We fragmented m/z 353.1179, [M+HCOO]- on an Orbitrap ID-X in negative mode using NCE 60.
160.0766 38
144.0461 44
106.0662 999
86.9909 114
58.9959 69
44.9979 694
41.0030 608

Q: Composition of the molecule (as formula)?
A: C15H20N2O3S
Q: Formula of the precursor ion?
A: C16H21N2O5S-
Q: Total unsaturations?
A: 7
Q: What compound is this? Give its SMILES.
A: Cc1ccc(NC(=O)CSCC(=O)N2CCOCC2)cc1
